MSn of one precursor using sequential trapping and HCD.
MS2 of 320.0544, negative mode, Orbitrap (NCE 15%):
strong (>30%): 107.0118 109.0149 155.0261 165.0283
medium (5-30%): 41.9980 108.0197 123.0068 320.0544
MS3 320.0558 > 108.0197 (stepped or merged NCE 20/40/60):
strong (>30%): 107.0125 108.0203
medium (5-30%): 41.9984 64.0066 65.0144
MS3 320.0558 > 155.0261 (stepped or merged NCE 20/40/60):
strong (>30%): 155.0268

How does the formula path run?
C13H11ClN5O3- -(C5H3N5O2)-> C8H8ClO-
adduct	[M-H]-
formula	C13H12ClN5O3
name	4-{5-[(4-chloro-3,5-dimethylphenoxy)methyl]-1,2,4-oxadiazol-3-yl}-1,2,5-oxadiazol-3-amine
smiles	C(Oc1cc(C)c(Cl)c(C)c1)c1nc(-c2nonc2N)no1
